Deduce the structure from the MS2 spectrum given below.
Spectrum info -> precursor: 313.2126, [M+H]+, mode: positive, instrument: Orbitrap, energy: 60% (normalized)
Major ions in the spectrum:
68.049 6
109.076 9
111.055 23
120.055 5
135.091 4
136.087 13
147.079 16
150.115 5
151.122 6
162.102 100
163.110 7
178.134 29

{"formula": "C17H24N6", "smiles": "Cc1cnc(N2CCN(c3cc(C)nc(C(C)C)n3)CC2)nc1"}
